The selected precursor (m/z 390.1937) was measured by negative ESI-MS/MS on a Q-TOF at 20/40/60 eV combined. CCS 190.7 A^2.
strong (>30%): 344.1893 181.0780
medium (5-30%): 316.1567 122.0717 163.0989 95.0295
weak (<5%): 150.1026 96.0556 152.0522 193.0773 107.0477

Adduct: [M+HCOO]-
Neutral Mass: 345.1965
Candidate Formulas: C14H29F2NO6 (-2.3 ppm), C13H27N7O2S (+2.3 ppm), C18H24FN5O (-2.9 ppm); 29 CHNOPSFCl formulas within 10 ppm
Formula: C18H24FN5O
Groups: amide, tertiary amine, benzene ring, piperidine, aryl fluoride
Smiles: CCn1cnnc1C1CCCN(CC(=O)NCc2ccc(F)cc2)C1
